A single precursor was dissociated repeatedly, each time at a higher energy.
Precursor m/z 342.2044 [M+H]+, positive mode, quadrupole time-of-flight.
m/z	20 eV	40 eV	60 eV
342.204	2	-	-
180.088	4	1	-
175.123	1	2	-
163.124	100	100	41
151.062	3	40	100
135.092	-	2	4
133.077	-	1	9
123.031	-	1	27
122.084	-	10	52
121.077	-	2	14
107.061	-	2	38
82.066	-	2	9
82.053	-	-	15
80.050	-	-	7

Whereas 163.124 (C10H15N2+) is the most intense fragment under gentle conditions, 151.062 (C6H7N4O+) prevails under harsh ones.
FRAGMENTS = 163.124 C10H15N2+; 151.062 C6H7N4O+; 123.031 C4H3N4O+; 122.084 C7H10N2+; 121.077 C7H9N2+; 107.061 C6H7N2+; 82.053 C4H6N2+
FORMULA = C17H23N7O
SMILES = C1CC1n1ccnc1C1N(C(=O)c2nc3n(n2)CCCN3)CC1(C)C
